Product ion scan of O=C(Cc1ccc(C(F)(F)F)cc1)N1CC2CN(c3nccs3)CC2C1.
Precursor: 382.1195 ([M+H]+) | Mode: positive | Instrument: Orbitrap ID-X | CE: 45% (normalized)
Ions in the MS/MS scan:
>30%: 167.0304 196.0905 159.0417
5-30%: 382.1196 44.0495 86.0058 362.1135 214.0842
